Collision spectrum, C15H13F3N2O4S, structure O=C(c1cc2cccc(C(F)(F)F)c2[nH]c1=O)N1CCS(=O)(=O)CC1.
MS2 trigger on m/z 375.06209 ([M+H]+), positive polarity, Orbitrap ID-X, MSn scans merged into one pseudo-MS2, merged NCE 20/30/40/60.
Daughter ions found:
peak_mz,Relative
124.01810,11
164.03063,22
182.04125,13
192.02555,24
210.03621,29
238.03117,18
256.04154,14
258.03725,100
